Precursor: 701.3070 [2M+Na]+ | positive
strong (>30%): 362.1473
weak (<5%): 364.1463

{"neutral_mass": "339.1583", "formula": "C19H21N3O3", "fragments": "362.1473 C19H21N3NaO3+", "instrument": "Bruker timsTOF Pro 2", "collision_energy": "40 eV", "ccs": "289.9"}
